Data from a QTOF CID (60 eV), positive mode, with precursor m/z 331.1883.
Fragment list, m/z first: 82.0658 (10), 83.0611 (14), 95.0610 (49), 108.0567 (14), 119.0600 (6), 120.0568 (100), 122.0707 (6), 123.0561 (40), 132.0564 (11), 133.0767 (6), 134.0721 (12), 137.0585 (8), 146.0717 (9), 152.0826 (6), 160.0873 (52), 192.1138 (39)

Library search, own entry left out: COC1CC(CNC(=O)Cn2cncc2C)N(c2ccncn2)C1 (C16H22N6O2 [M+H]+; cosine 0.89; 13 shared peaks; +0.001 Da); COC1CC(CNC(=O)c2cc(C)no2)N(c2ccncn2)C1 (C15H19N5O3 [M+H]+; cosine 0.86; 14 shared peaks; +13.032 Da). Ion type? [M+H]+. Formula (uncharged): C16H22N6O2. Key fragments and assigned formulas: 192.1138 C10H14N3O+, 160.0873 C9H10N3+, 123.0561 C6H7N2O+, 120.0568 C6H6N3+, 95.0610 C5H7N2+. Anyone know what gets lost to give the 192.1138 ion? C6H9N3O. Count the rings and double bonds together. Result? 9. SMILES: COC1CC(CNC(=O)Cn2ccnc2C)N(c2ccncn2)C1. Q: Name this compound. N-{[(2R,4R)-4-methoxy-1-(pyrimidin-4-yl)pyrrolidin-2-yl]methyl}-2-(2-methyl-1H-imidazol-1-yl)acetamide.
